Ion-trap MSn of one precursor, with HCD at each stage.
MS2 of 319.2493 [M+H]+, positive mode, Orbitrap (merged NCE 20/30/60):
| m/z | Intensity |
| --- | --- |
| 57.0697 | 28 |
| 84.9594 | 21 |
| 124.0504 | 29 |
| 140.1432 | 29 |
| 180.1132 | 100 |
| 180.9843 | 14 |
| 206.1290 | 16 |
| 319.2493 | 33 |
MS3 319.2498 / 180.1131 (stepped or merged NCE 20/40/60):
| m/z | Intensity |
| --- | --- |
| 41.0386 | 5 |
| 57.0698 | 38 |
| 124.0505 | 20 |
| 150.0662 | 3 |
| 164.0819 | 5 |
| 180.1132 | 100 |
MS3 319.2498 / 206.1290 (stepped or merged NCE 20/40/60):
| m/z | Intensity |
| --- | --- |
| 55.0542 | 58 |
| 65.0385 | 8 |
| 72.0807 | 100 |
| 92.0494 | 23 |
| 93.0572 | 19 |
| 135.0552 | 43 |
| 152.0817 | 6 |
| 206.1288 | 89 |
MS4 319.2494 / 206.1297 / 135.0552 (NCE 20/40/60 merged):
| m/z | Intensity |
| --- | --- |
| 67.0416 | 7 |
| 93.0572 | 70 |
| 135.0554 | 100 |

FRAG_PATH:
C18H31N4O+, minus C9H17N gives C9H14N3O+
C18H31N4O+, minus C7H15N gives C11H16N3O+
Q: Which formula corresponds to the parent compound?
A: C18H30N4O
Q: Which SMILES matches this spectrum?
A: CC1CCN(C(=O)Nc2cc(C(C)(C)C)nn2C)CC12CCC2
